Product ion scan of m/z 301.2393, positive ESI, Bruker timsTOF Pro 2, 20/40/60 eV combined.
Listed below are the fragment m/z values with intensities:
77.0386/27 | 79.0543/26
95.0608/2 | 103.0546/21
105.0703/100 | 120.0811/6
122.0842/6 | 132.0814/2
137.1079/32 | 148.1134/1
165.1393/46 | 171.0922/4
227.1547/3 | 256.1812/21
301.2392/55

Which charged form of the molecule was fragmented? [M+H]+. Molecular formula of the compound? C18H28N4. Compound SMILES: CN(C)Cc1cccc(CNCc2c[nH]nc2C(C)(C)C)c1.
